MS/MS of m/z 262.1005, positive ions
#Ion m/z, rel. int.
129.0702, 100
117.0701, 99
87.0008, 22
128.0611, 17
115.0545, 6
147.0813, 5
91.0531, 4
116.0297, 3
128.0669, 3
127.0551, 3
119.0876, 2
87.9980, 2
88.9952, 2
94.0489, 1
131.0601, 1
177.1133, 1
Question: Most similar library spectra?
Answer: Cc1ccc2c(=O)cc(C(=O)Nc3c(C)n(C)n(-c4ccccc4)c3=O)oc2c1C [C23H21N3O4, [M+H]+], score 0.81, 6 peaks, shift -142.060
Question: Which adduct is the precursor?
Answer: [M+H]+
Question: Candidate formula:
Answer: C13H15N3OS
Question: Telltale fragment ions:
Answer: 91.0531 = benzyl/tropylium
Question: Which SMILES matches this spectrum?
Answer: OCC1(NCc2nncs2)Cc2ccccc2C1
Question: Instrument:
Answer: Bruker timsTOF Pro 2
Question: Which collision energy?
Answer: 40 eV
Question: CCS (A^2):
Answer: 157.8
